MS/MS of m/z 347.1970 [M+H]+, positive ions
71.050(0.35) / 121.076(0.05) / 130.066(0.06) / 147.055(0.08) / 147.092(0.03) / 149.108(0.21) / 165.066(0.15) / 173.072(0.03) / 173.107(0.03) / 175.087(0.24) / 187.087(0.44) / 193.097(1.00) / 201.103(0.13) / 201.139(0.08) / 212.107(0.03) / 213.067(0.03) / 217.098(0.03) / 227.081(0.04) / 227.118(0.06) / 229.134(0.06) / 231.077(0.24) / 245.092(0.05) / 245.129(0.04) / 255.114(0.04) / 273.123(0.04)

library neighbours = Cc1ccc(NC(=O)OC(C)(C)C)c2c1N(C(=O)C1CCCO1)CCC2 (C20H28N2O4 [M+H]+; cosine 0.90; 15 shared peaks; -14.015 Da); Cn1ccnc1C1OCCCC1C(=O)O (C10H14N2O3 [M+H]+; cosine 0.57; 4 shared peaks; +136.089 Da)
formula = C19H26N2O4
rdbe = 8
smiles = CC(C)(C)OC(=O)Nc1cccc2c1CCCN2C(=O)C1CCCO1
instrument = Bruker timsTOF Pro 2
collision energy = 40 eV
ccs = 186.9
